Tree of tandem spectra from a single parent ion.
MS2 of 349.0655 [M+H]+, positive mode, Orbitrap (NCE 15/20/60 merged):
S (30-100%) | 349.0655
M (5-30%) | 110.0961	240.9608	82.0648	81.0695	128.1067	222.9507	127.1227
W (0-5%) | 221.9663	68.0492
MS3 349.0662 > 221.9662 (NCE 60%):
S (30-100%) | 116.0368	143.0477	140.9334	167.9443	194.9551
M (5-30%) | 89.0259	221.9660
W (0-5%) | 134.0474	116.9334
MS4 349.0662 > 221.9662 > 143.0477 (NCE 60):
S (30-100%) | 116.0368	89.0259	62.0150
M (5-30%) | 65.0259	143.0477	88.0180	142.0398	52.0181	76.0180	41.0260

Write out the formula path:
C15H18BrN4O+ -(C7H13NO)-> C8H5BrN3+ -(Br)-> C8H5N3+
Molecular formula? C15H17BrN4O. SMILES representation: O=C(NC1CN2CCC1CC2)c1cc(Br)cc2[nH]cnc12.
